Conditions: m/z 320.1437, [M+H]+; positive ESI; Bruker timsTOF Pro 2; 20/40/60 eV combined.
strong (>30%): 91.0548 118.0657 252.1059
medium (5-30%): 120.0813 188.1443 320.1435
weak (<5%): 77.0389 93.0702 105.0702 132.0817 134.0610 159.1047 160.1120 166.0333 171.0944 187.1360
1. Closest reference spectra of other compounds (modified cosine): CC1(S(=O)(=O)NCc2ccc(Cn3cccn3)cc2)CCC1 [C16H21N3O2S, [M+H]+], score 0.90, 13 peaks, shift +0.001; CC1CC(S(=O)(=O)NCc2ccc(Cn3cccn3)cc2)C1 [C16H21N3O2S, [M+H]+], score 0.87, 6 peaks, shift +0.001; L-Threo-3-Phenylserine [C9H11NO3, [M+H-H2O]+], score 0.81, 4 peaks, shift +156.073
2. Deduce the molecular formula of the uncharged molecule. C16H21N3O2S
3. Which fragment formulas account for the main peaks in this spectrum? 252.1059 C13H18NO2S+; 120.0813 C8H10N+; 118.0657 C8H8N+; 105.0702 C8H9+; 91.0548 C7H7+
4. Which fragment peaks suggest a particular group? 91.0548 = benzyl/tropylium
5. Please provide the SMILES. CC1(CS(=O)(=O)NCc2ccc(Cn3cccn3)cc2)CC1
